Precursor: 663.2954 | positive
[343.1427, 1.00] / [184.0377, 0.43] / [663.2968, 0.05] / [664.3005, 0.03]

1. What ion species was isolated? [2M+Na]+
2. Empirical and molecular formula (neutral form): C20H20N2O2
3. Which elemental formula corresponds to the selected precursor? C40H40N4NaO4+
4. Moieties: amide; benzene ring; pyridine
5. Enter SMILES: O=C(c1cc2c([nH]c1=O)CCC2)N1CC=C(c2ccccc2)CC1
6. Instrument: Bruker timsTOF Pro 2
7. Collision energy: 20/40/60 eV combined
8. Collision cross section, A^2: 259.0
